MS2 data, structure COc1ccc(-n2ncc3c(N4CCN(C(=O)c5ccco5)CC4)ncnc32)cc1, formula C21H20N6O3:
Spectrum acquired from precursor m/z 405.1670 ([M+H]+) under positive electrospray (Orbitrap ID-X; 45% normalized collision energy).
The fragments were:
[70.065,54] C4H8N+,[95.013,999] C5H3O2+,[138.055,390] C7H8NO2+,[164.070,319] C9H10NO2+,[268.119,197] C14H14N5O+,[294.135,51] C16H16N5O+,[387.156,47] C21H19N6O2+,[405.166,193] C21H21N6O3+
